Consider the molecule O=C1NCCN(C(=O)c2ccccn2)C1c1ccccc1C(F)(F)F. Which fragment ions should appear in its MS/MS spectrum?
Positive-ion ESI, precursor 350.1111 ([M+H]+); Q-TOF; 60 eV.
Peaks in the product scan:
+++ (over 30%) at m/z 78.0342 [C5H4N+]; 105.0454.
++ (5 to 30%) at m/z 106.0295; 133.0463; 149.0711 [C8H9N2O+].
+ (up to 5%) at m/z 146.0711 [C8H8N3+]; 159.0427 [C8H6F3+].
CCS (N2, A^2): 169.8
